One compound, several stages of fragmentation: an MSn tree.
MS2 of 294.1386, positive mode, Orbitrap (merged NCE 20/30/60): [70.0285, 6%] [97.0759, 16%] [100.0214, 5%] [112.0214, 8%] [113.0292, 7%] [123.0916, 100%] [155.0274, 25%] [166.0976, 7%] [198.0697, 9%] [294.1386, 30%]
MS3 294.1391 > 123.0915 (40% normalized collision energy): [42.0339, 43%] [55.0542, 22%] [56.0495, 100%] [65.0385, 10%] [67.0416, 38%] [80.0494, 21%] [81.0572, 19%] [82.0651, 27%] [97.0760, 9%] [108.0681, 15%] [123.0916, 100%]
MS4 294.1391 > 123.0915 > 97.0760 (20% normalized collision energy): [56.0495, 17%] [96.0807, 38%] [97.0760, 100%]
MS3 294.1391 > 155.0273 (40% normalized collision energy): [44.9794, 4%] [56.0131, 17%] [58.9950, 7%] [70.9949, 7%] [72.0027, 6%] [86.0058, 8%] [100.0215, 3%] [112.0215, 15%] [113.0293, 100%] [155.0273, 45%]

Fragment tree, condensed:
C13H20N5OS+ -(C6H9N3OS)-> C7H11N2+ -(C2H2)-> C5H9N2+
C13H20N5OS+ -(C7H13N3)-> C6H7N2OS+
Name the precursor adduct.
[M+H]+
What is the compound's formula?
C13H19N5OS
Inferred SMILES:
Cc1ncc(CNC(=O)NC(C)c2cnn(C)c2C)s1
